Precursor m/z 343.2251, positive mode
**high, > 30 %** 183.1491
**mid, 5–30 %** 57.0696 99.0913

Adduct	[M+H]+
Formula	C18H26N6O
Precursor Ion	C18H27N6O+
Fragments	183.1491 C10H19N2O+, 99.0913 C5H11N2+, 57.0696 C4H9+
Groups	amide; tertiary amine; benzene ring; piperazine
Smiles	Cc1ccc(-n2nnnc2CN2CCN(C(=O)C(C)(C)C)CC2)cc1
Instrument	Orbitrap ID-X
Collision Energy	NCE 20
